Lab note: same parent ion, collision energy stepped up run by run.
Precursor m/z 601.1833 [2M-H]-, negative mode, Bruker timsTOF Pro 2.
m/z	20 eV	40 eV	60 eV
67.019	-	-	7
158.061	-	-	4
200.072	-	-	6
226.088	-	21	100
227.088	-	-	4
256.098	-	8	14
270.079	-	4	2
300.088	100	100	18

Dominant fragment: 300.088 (C16H14NO5-) at low energy, 226.088 (C14H12NO2-) at high energy.
Question: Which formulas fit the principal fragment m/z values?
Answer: 300.088 C16H14NO5-, 256.098 C15H14NO3-, 226.088 C14H12NO2-
Question: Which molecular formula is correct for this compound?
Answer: C16H15NO5
Question: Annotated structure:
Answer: O=C(Nc1ccc(C2CC2C(=O)O)cc1)c1coc(CO)c1
